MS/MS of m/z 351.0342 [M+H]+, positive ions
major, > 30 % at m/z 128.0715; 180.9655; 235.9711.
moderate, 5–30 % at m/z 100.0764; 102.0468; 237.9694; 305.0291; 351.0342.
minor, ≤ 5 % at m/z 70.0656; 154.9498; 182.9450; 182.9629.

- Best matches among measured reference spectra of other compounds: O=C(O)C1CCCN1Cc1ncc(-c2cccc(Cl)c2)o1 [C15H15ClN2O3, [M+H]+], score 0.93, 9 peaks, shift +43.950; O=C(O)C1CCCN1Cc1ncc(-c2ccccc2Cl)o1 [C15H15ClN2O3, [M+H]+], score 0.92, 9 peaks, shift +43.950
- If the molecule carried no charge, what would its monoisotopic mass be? 350.0266
- Which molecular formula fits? C15H15BrN2O3
- Key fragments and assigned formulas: 305.0291 C14H14BrN2O+; 235.9711 C10H7BrNO+; 154.9498 C6H4Br+; 128.0715 C6H10NO2+; 100.0764 C5H10NO+
- Neutral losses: CH2O2 (formic acid (or H2O + CO)) to 305.0291
- Give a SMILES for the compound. O=C(O)C1CCCN1Cc1ncc(-c2cccc(Br)c2)o1
- Instrument: Bruker timsTOF Pro 2
- Which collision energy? 20/40/60 eV combined
- CCS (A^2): 177.3
